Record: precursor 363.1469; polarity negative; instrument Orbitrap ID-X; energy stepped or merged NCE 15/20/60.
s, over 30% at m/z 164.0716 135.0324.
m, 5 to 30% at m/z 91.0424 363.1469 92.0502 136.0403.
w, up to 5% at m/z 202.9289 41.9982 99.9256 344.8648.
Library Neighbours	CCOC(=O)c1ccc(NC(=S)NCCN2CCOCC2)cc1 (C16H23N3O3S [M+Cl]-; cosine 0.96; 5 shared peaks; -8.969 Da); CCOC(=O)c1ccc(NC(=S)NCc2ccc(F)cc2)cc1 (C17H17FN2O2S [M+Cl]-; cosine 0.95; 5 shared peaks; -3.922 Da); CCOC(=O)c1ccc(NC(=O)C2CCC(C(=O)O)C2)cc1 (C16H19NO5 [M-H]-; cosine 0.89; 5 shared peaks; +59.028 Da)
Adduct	[M-H]-
Formula	C20H20N4O3
Precursor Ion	C20H19N4O3-
Fragments	164.0716 C9H10NO2-, 136.0403 C7H6NO2-, 135.0324 C7H5NO2-, 92.0502 C6H6N-, 91.0424 C6H5N-
Name	Ethyl 4-((4-pyrazol-1-ylphenyl)methylcarbamoylamino)benzoate
Smiles	CCOC(=O)c1ccc(NC(=O)NCc2ccc(-n3cccn3)cc2)cc1
